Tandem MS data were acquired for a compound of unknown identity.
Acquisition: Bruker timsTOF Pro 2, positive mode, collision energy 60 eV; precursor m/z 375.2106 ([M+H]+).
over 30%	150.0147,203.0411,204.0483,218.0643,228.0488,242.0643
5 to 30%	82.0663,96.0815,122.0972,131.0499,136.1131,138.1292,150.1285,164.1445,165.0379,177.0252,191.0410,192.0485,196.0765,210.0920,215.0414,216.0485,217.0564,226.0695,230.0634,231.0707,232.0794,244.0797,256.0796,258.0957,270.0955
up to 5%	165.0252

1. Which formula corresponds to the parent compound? C21H30N2O2S
2. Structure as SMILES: CCC(O)(CC)CN1CCC(c2nc(-c3ccccc3OC)cs2)CC1
